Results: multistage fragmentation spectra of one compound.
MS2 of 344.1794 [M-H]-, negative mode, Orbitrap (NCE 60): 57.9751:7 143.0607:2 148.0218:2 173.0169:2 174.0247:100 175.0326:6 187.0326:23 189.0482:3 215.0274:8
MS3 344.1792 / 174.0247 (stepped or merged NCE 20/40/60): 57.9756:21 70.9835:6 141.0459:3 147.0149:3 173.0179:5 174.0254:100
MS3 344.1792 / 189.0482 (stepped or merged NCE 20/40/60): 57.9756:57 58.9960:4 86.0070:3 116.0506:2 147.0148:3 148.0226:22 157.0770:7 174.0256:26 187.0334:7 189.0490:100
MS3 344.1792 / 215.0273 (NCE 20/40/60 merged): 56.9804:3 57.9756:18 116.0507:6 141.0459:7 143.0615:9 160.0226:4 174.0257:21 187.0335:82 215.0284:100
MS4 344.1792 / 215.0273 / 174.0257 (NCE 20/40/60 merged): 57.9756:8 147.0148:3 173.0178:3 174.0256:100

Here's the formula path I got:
C19H26N3OS-, minus C10H20NO gives C9H6N2S-
C19H26N3OS-, minus C9H17NO gives C10H9N2S-
C19H26N3OS-, minus C8H19N gives C11H7N2OS-, minus C2HO gives C9H6N2S-
Which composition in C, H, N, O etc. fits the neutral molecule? C19H27N3OS. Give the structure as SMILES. CC(C)(C)CC(C)(C)NC(=O)CSc1ncc(-c2ccccc2)[nH]1.
